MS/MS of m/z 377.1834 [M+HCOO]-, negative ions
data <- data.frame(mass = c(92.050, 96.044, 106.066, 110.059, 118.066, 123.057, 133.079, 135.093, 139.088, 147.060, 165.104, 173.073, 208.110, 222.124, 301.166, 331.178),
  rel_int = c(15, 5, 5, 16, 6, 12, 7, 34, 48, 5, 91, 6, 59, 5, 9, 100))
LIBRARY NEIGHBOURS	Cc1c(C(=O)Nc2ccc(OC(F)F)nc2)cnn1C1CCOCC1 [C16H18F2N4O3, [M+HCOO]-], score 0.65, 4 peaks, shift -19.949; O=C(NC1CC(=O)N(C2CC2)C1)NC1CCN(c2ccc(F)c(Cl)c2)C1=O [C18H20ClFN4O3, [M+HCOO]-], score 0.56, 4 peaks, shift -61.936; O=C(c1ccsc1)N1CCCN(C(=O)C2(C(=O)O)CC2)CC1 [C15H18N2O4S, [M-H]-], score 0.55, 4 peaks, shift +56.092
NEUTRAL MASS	332.1848
CANDIDATE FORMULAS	C9H26ClFN8O2 (+0.2 ppm), C17H24N4O3 (+1.1 ppm), C13H28F3N2O2P (+3.5 ppm), C16H29ClN2O3 (-4.4 ppm), C9H25FN6O6 (+9.7 ppm); 26 CHNOPSFCl formulas within 10 ppm
FORMULA	C17H24N4O3
FRAGMENTS	331.178 C17H23N4O3-, 208.110 C10H14N3O2-, 165.104 C9H13N2O-
RDBE	8
SMILES	Cc1noc(C)c1CCNC(=O)C1CCCOC1c1cnn(C)c1
INSTRUMENT	Bruker timsTOF Pro 2
COLLISION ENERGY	40 eV
CCS	190.1
